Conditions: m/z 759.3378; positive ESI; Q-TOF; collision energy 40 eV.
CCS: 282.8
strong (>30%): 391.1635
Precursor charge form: [2M+Na]+
Which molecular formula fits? C21H24N2O4
Calculate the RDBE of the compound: 11
